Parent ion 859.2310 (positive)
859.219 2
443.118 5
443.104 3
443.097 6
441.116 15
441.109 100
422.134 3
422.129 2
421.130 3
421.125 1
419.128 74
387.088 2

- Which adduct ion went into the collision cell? [2M+Na]+
- What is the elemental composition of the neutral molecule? C20H22N2O6S
- Composition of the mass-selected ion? C40H44N4NaO12S2+
- Instrument: Bruker timsTOF Pro 2
- Collision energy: 20 eV
- CCS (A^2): 283.2
